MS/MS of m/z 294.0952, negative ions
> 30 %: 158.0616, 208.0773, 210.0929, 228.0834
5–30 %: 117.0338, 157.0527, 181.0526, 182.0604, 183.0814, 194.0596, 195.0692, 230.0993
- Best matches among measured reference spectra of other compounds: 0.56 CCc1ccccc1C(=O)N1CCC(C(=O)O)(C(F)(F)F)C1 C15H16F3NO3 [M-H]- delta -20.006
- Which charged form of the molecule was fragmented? [M-H]-
- Top-ranked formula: C15H15F2NO3
- Annotated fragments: 228.0834 C14H11FNO-, 210.0929 C14H12NO-, 208.0773 C14H10NO-, 195.0692 C13H9NO-, 158.0616 C10H8NO-
- SMILES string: O=C(O)C1CCN(Cc2coc3ccccc23)CC1(F)F
- Which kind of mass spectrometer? Bruker timsTOF Pro 2
- Which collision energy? 40 eV
- CCS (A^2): 169.9
